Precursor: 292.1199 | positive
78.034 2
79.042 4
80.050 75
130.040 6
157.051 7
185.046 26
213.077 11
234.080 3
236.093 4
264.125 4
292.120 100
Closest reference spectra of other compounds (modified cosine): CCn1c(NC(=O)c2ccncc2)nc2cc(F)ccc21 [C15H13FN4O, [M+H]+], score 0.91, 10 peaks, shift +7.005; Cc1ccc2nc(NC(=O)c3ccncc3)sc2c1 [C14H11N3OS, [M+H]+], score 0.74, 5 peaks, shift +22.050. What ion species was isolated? [M+H]+. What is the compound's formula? C16H13N5O. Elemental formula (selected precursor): C16H14N5O+. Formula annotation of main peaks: 213.077 C11H9N4O+; 185.046 C9H5N4O+; 157.051 C8H5N4+; 80.050 C5H6N+; 79.042 C5H5N+. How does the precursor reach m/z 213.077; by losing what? C5H5N. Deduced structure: CCn1c(NC(=O)c2ccncc2)nc2cc(C#N)ccc21. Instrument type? Bruker timsTOF Pro 2. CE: 20/40/60 eV combined. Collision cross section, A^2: 177.6.
